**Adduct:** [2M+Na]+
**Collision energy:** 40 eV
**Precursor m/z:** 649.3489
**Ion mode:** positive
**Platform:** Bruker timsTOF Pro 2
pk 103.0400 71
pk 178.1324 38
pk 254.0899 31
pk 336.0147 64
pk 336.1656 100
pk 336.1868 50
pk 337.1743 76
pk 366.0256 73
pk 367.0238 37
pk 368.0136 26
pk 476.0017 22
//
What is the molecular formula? C18H23N3O2
Best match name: N-[3-(3-cyclohexyl-1,2,4-oxadiazol-5-yl)propyl]benzamide
Molecular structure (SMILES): O=C(NCCCc1nc(C2CCCCC2)no1)c1ccccc1
